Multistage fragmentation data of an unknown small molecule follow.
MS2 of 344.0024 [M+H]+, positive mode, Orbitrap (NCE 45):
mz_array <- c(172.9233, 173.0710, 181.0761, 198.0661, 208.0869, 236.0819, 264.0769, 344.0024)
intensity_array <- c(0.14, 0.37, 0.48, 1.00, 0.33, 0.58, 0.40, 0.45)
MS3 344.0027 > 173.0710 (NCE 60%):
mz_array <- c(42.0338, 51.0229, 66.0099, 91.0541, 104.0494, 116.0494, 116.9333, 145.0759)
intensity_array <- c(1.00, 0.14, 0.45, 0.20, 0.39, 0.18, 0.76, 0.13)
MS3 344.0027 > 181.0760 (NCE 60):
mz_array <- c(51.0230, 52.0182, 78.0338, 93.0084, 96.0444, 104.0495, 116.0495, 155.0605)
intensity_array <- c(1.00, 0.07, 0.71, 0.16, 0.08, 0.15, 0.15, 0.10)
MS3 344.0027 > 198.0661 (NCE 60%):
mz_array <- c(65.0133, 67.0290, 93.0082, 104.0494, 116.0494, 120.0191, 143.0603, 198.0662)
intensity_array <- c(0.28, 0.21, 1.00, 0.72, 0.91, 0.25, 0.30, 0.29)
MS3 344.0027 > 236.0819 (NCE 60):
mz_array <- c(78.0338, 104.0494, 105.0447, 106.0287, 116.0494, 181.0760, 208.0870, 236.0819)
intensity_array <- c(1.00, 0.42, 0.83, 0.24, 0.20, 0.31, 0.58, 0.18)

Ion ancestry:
C15H11BrN3O2+ -(C4H3BrO)-> C11H8N3O+
C15H11BrN3O2+ -(CHBrO)-> C14H10N3O+
Formula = C15H10BrN3O2
Smiles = O=C(Nc1cnc(-c2ccccc2)nc1)c1ccc(Br)o1
